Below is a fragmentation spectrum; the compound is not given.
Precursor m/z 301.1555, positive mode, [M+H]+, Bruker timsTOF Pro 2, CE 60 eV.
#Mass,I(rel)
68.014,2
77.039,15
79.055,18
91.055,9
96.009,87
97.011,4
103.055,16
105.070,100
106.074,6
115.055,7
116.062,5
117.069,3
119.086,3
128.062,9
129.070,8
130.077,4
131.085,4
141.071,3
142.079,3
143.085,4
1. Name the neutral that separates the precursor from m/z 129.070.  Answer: C7H12N2O3
2. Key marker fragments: 91.055 = benzyl/tropylium, 77.039 = phenyl
3. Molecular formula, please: C17H20N2O3
4. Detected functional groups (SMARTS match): carboxylic acid; tertiary amine; benzene ring; piperidine
5. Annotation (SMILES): Cc1ccc(C2CCCCN2Cc2nc(C(=O)O)co2)cc1
